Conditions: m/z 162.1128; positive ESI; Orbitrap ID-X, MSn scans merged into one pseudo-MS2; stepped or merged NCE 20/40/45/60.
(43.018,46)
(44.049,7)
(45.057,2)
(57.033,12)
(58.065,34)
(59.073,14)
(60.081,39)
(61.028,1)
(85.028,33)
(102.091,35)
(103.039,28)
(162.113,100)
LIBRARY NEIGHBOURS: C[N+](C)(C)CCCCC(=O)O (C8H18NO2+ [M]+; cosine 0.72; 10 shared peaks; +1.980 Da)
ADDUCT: [M]+
FORMULA: C7H16NO3+
PRECURSOR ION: C7H16NO3+
FRAGMENTS: 102.091 C5H12NO+; 60.081 C3H10N+; 43.018 C2H3O+
NP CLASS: Fatty acids / Fatty esters / Fatty acyl carnitines
GROUPS: carboxylic acid; alcohol; quaternary ammonium
NAME: L-carnitine
SMILES: C[N+](C)(C)CC(O)CC(=O)O
